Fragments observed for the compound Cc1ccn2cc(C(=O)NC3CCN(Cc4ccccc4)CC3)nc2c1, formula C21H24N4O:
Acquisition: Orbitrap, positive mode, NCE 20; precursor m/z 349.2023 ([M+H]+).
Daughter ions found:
(174.128,21) C12H16N+
(349.202,100) C21H25N4O+
